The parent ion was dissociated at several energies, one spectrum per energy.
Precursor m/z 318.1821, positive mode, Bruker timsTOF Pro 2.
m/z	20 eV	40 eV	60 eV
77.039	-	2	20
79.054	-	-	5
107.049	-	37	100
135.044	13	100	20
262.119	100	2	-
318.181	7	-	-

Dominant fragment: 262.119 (C13H16N3O3+) at low energy, 107.049 (C7H7O+) at high energy.
Adduct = [M+H]+
Fragments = 262.119 C13H16N3O3+; 135.044 C8H7O2+; 107.049 C7H7O+; 77.039 C6H5+
Formula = C17H23N3O3
Smiles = CCCc1nnc(NCc2ccc(C(=O)OC(C)(C)C)cc2)o1
